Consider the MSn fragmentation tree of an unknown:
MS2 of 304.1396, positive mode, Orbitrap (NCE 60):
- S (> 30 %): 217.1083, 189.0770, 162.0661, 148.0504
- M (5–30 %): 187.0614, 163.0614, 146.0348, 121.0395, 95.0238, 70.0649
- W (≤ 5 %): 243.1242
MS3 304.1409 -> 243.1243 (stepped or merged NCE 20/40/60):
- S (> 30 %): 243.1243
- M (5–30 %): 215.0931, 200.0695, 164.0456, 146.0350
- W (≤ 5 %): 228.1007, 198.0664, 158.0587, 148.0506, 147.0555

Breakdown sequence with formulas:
C14H18N5O3+ -(CH3NO2)-> C13H15N4O+
Adduct: [M+H]+
Formula: C14H17N5O3
Smiles: CCn1cc(C(=O)O)c(=O)c2cnc(N3CCNCC3)nc21
Name: pipemidic acid
